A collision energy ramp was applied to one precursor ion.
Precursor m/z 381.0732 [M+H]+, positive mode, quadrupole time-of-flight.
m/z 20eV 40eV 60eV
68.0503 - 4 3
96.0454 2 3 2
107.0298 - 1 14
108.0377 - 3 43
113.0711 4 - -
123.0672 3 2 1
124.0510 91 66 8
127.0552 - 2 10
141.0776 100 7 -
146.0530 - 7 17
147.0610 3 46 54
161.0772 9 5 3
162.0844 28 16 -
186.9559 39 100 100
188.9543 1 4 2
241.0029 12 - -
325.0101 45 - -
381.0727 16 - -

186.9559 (C7H5BrF+) becomes the base peak at high energy, while 141.0776 (C5H9N4O+) holds that role at low energy.
Assign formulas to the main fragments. 325.0101 C12H11BrFN4O+; 241.0029 C11H11BrF+; 186.9559 C7H5BrF+; 162.0844 C11H11F+; 141.0776 C5H9N4O+; 124.0510 C5H6N3O+
Assigned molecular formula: C16H18BrFN4O
Inferred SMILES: Cc1c(C(=O)NC(CC2CC2)c2cc(F)cc(Br)c2)nnn1C
